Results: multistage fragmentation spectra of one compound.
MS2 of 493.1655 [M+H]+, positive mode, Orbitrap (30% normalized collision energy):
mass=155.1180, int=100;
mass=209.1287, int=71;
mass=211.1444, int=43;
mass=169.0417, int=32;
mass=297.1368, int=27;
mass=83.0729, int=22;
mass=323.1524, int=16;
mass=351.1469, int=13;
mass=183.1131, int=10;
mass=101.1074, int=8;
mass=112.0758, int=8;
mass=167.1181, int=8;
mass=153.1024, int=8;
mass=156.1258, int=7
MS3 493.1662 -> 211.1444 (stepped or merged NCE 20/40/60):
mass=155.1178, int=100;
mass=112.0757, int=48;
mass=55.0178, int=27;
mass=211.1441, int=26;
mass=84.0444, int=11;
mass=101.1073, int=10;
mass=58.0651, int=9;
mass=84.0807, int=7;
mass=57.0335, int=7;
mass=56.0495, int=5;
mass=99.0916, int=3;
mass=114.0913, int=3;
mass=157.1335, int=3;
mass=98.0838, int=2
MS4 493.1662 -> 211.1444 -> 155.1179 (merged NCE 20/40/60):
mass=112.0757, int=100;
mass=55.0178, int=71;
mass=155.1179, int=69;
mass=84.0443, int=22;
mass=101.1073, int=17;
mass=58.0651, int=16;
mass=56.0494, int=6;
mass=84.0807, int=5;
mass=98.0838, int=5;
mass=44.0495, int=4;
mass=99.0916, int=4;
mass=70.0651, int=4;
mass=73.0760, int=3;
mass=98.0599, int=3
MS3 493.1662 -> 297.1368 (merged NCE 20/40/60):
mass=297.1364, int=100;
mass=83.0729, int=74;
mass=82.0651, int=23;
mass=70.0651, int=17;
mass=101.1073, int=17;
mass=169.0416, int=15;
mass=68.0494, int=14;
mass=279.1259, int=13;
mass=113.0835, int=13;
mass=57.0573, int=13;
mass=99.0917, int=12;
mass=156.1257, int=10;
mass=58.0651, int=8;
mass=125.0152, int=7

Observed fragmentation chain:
C25H31Cl2N2O4+ -(C14H12Cl2O2)-> C11H19N2O2+ -(C3H4O)-> C8H15N2O+
C25H31Cl2N2O4+ -(C10H9ClO2)-> C15H22ClN2O2+
From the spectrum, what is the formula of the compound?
C25H30Cl2N2O4
Suggested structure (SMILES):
Cc1cc(Cl)ccc1OC(C)C(=O)N1CCCN(C(=O)C(C)Oc2ccc(Cl)cc2C)CC1
